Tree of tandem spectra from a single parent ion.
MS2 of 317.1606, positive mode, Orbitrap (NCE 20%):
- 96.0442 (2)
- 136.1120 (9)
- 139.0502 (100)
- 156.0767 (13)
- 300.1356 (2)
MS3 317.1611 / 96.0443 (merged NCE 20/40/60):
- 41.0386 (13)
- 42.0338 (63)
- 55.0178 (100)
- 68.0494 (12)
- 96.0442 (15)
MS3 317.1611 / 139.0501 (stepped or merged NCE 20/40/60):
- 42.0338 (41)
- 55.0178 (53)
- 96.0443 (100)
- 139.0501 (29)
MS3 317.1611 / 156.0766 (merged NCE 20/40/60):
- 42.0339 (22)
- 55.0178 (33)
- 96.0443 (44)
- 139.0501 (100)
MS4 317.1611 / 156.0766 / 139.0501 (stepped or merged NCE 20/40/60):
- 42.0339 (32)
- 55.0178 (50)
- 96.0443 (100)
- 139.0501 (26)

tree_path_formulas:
C16H21N4O3+, minus C10H14N2O gives C6H7N2O2+
C16H21N4O3+, minus C10H11NO gives C6H10N3O2+, minus H3N gives C6H7N2O2+
Adduct	[M+H]+
Formula	C16H20N4O3
Smiles	CCc1ccc(NC(=O)NCc2cn(C)c(=O)[nH]c2=O)cc1C
